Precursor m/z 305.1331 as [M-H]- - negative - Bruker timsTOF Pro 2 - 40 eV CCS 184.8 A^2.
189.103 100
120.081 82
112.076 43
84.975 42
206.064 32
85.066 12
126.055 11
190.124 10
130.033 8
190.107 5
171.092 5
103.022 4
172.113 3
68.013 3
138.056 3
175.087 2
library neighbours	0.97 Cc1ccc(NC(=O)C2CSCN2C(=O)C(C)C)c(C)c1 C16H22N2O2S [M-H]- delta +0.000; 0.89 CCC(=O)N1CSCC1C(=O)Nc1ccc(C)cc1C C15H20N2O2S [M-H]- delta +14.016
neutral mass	306.1402
candidate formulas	C16H22N2O2S (+0.6 ppm), C24H18 (-1.5 ppm), C13H23FN2O3S (-3.2 ppm), C13H20F2N2O4 (+4.1 ppm); 34 CHNOPSFCl formulas within 10 ppm
formula	C16H22N2O2S
fragments	189.103 C11H13N2O-; 120.081 C8H10N-; 112.076 C6H10NO-
rdbe	7
smiles	Cc1cccc(NC(=O)C2CSCN2C(=O)C(C)C)c1C
